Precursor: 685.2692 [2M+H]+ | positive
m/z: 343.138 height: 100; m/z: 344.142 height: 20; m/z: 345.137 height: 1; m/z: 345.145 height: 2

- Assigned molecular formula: C15H17F3N4O2
- Major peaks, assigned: 343.138 C15H18F3N4O2+
- Instrument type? Bruker timsTOF Pro 2
- Which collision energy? 20 eV
- CCS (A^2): 243.6
